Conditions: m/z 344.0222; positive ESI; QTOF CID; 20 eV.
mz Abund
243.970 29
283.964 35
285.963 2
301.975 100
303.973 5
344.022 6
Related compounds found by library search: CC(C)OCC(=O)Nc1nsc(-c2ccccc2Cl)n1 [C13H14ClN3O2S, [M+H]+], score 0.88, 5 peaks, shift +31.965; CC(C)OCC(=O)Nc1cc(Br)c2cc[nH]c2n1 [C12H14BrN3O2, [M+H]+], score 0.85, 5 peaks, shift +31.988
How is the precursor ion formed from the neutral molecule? [M+H]+
Which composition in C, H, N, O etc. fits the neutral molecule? C10H13BrF3N3O2
Parent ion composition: C10H14BrF3N3O2+
Rings/DBs: 4
2D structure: CC(C)OCC(=O)Nc1nn(CC(F)(F)F)cc1Br
